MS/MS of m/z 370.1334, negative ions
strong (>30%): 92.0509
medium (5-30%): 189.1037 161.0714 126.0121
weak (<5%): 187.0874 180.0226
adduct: [M-H]-
candidate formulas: C13H21F4N5OS (+1.0 ppm), C20H22ClN3O2 (+1.7 ppm), C10H26ClN9S2 (-9.3 ppm); 76 CHNOPSFCl formulas within 10 ppm
formula: C20H22ClN3O2
smiles: c1ccccc1NC(=O)C1CCCN1CCC(=O)Nc1cccc(Cl)c1
name: 1-{2-[(3-chlorophenyl)carbamoyl]ethyl}-N-phenylpyrrolidine-2-carboxamide
instrument: Bruker timsTOF Pro 2
collision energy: 60 eV
ccs: 190.0
